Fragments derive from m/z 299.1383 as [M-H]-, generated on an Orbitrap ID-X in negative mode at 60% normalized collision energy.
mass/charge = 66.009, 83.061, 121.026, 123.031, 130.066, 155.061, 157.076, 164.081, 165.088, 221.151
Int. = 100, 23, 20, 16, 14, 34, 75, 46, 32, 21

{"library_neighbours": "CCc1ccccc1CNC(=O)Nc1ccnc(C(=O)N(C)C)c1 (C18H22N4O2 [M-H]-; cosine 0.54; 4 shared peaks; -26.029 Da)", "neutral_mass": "300.1465", "formula": "C12H21ClN6O", "fragments": "165.088 C6H9N6-, 164.081 C6H8N6-, 83.061 C4H7N2-", "groups": "amide; aryl chloride", "smiles": "CCCCN(NC(C)=O)c1nc(Cl)nc(NC(C)C)n1", "name": "Acetic acid N'-butyl-N'-(4-chloro-6-isopropylamino-[1,3,5]triazin-2-yl)-hydrazide"}
